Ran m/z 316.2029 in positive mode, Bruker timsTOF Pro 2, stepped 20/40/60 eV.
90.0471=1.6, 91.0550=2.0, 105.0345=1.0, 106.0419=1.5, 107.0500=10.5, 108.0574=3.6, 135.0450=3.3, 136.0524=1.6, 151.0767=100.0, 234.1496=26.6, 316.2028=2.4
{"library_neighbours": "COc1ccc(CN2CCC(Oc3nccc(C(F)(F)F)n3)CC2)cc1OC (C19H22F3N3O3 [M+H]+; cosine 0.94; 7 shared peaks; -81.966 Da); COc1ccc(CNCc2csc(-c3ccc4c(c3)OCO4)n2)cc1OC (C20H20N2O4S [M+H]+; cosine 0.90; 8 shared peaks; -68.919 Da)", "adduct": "[M+H]+", "neutral_mass": "315.1947", "formula": "C18H25N3O2", "groups": "methoxy, tertiary amine, benzene ring, pyrrolidine, imidazole", "smiles": "COc1ccc(CN2CCCC2Cn2ccnc2C)cc1OC"}
